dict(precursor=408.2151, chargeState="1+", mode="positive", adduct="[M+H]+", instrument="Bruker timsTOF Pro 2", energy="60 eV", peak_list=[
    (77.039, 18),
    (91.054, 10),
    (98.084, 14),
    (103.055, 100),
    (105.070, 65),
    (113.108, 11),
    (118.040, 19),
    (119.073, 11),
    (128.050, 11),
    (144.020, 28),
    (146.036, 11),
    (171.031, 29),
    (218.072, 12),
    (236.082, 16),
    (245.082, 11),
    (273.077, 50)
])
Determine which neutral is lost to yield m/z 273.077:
C5H17N3O
Neutral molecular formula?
C21H25N7O2
Double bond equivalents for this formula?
13
Compound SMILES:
CN1CCN(CC(NC(=O)c2ccnc3c(C(N)=O)cnn23)c2ccccc2)CC1
